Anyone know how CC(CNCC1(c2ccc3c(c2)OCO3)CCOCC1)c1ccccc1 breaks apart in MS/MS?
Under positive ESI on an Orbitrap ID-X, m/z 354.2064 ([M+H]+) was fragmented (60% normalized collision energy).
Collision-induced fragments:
dominant (30-100%): 91.0539; 135.0437; 115.0539; 128.0617; 143.0852; 145.0645 | intermediate (5-30%): 117.0696; 173.0596
